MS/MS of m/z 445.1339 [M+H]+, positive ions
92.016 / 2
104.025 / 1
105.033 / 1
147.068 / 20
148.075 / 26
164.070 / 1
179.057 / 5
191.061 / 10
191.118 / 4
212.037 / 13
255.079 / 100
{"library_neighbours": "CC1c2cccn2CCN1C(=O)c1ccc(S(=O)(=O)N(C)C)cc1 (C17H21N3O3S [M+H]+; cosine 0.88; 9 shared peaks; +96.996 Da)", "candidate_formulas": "C21H21FN4O4S (-0.3 ppm), C20H25FO8S (+2.7 ppm), C18H28ClF2O6P (-3.1 ppm), C22H17FN8S (-3.3 ppm), C14H25ClF4N2O7 (-4.5 ppm); 143 CHNOPSFCl formulas within 5 ppm", "formula": "C21H21FN4O4S", "smiles": "CN(C)S(=O)(=O)c1ccc(C(=O)NCCOc2ccc(-c3ccc(F)cc3)nn2)cc1", "instrument": "Orbitrap ID-X", "collision_energy": "NCE 15/20/60 merged"}
